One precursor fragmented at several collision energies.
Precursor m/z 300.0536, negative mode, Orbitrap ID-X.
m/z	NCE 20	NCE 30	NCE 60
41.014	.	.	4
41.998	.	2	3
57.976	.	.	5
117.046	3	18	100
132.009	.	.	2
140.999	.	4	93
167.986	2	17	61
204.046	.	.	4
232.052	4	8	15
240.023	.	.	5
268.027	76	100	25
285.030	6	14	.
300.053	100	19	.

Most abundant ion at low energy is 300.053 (C15H11ClN3O2-); at high energy it is 117.046 (C7H5N2-).
adduct: [M-H]-
fragments: 285.030 C14H8ClN3O2-; 268.027 C14H7ClN3O-; 232.052 C14H6N3O-; 167.986 C7H3ClNO2-; 117.046 C7H5N2-
formula: C15H12ClN3O2
smiles: COc1ccc(Cl)cc1NC(=O)c1n[nH]c2ccccc12
